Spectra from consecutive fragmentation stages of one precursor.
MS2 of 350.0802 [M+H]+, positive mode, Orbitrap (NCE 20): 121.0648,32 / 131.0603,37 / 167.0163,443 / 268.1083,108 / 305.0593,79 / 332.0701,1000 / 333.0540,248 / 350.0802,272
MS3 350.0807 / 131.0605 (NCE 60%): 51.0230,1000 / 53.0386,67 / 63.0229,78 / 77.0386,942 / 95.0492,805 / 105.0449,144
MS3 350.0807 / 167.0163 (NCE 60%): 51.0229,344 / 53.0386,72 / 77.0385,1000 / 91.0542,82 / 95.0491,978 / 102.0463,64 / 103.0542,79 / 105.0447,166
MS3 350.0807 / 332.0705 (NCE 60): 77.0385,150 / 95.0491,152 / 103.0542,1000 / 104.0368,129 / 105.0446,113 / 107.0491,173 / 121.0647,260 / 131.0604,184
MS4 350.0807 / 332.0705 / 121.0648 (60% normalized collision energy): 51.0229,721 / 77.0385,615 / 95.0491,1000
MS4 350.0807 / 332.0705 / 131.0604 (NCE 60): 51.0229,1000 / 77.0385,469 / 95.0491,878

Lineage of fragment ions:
C15H16N3O5S+, minus C7H9NO5S gives C8H7N2+
C15H16N3O5S+, minus C7H9N3O3 gives C8H7O2S+
C15H16N3O5S+, minus H2O gives C15H14N3O4S+, minus C7H7NO4S gives C8H7N2+
Q: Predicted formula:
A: C15H15N3O5S
Q: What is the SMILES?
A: NS(=O)(=O)c1ccc(CCNC(=O)c2ccnc(C(=O)O)c2)cc1
